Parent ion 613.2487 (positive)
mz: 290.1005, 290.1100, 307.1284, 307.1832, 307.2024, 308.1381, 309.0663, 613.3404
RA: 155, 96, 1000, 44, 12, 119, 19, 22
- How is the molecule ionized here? [2M+H]+
- Elemental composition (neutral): C15H18N2O5
- What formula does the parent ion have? C30H37N4O10+
- What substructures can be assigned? carboxylic acid, amide, benzene ring, pyrrolidine
- Canonical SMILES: NC(=O)c1ccc(OCCC(=O)N2CCCC2C(=O)O)cc1
- Instrument: Bruker timsTOF Pro 2
- Which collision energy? 20 eV
- CCS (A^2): 230.6
